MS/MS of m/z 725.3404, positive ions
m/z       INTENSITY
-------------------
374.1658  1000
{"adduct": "[2M+Na]+", "neutral_mass": "351.1758", "formula": "C18H23F2N3O2", "precursor_ion": "C36H46F4N6NaO4+", "instrument": "Bruker timsTOF Pro 2", "collision_energy": "40 eV", "ccs": "256.4"}
